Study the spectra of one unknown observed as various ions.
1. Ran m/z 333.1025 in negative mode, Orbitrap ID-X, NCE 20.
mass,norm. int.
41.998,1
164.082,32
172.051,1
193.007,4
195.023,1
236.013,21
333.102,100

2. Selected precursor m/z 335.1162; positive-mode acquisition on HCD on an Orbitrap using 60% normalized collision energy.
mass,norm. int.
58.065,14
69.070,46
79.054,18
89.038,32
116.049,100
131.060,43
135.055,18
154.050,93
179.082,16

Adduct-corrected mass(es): 334.1098 from 333.1025 as [M-H]-; 334.1089 from 335.1162 as [M+H]+.
So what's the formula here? C15H18N4O3S. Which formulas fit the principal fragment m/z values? from the [M-H]- precursor, 236.013 C9H6N3O3S-, 193.007 C8H5N2O2S-, 164.082 C8H10N3O-. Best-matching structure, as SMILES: CCC(C#N)(CC)c1nc(Cc2cccc(S(N)(=O)=O)c2)no1.
